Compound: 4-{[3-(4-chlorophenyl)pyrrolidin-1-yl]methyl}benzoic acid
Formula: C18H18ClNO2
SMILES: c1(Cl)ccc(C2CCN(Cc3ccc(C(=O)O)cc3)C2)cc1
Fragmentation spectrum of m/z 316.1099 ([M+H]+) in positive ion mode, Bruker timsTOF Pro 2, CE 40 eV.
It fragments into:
S above 30% of base peak: m/z 107.050 [C7H7O+],135.045 [C8H7O2+]
M 5-30%: m/z 180.058 [C10H11ClN+]
W below 5%: m/z 77.040 [C6H5+],128.062 [C10H8+],145.089 [C10H11N+]
CCS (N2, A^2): 182.2
